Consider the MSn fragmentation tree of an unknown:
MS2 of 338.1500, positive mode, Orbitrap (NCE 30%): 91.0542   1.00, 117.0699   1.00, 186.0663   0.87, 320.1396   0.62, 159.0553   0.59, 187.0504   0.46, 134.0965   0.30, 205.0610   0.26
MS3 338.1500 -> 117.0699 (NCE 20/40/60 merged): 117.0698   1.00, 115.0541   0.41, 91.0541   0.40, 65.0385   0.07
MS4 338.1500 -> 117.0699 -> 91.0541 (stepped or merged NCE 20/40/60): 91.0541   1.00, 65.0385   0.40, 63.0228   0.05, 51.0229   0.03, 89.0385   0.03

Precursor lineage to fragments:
C19H20N3O3+ -(C10H11N3O3)-> C9H9+ -(C2H2)-> C7H7+
ADDUCT: [M+H]+
FORMULA: C19H19N3O3
SMILES: O=C(Cc1n[nH]c(=O)c2ccccc12)NC(CO)Cc1ccccc1
